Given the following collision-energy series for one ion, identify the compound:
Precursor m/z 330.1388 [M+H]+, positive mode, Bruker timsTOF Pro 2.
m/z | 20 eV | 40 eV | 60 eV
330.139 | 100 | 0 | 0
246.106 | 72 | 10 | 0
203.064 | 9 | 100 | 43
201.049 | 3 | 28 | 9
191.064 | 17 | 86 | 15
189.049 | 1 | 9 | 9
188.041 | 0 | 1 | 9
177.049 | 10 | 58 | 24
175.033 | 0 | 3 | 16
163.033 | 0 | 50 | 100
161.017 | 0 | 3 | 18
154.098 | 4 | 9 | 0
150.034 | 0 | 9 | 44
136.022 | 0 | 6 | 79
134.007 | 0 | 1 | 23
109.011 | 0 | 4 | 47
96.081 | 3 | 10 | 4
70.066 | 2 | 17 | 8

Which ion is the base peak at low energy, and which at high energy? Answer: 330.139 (C16H20N5OS+) and 163.033 (C8H7N2S+), respectively.
- Top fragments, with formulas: 246.106 C13H16N3S+, 203.064 C11H11N2S+, 201.049 C11H9N2S+, 191.064 C10H11N2S+, 177.049 C9H9N2S+, 175.033 C9H7N2S+, 163.033 C8H7N2S+, 161.017 C8H5N2S+
- Formula: C16H19N5OS
- Known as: 2-{4-[(5-methyl-1,2,4-oxadiazol-3-yl)methyl]-1,4-diazepan-1-yl}-1,3-benzothiazole
- What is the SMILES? Cc1nc(CN2CCCN(c3nc4ccccc4s3)CC2)no1
